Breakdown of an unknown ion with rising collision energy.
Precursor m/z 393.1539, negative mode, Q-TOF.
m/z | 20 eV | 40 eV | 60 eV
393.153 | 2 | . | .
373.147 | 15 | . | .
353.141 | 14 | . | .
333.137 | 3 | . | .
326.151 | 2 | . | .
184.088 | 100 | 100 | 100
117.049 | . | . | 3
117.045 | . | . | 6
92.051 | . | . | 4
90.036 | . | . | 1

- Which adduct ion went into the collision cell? [M-H]-
- Identify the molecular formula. C19H21F3N4O2
- Annotated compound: 1-[4-(4-methylpyrimidin-2-yl)phenyl]-3-[1,1,1-trifluoro-3-(oxolan-2-yl)propan-2-yl]urea
- Output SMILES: Cc1ccnc(-c2ccc(NC(=O)NC(CC3CCCO3)C(F)(F)F)cc2)n1
